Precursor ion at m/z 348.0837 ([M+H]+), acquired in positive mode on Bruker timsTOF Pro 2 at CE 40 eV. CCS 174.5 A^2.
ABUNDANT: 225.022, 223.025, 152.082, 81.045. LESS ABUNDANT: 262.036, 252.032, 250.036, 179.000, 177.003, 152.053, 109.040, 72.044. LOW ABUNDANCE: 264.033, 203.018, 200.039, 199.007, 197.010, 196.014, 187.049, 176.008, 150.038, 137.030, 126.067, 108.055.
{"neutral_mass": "347.0761", "formula": "C13H13ClF3N5O", "fragments": "262.036 C10H8ClF3N3+; 250.036 C9H8ClF3N3+; 223.025 C8H7ClF3N2+; 152.082 C7H10N3O+; 109.040 C5H5N2O+; 108.055 C5H6N3+; 81.045 C4H5N2+; 72.044 C3H6NO+", "smiles": "O=C(Cn1cccn1)NCCNc1ncc(C(F)(F)F)cc1Cl"}
